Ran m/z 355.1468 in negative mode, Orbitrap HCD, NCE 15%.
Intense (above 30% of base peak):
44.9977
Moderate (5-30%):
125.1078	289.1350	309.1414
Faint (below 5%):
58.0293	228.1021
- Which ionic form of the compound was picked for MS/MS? [M+HCOO]-
- Predicted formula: C16H20F2N2O2
- Key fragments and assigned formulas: 309.1414 C16H19F2N2O2-; 289.1350 C16H18FN2O2-; 125.1078 C7H13N2-; 58.0293 C2H4NO-
- What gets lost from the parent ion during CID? CH2O2 (formic acid from the adduct) to 309.1414
- Groups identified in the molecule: amide, benzene ring, aryl fluoride
- Give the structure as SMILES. CC(=O)NC(CC(=O)NC1CCCC1)c1c(F)cccc1F
